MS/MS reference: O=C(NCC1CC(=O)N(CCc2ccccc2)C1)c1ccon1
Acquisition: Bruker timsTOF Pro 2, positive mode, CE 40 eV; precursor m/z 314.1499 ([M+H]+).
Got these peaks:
s above 30% of base peak: [105.0701 [C8H9+]]
m 5-30%: [79.0542 [C6H7+],103.0542 [C8H7+],77.0390 [C6H5+],96.0084 [C4H2NO2+]]
w below 5%: [192.0768 [C9H10N3O2+],80.0496 [C5H6N+],98.0601 [C5H8NO+],147.0551 [C8H7N2O+]]
Collision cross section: 170.0
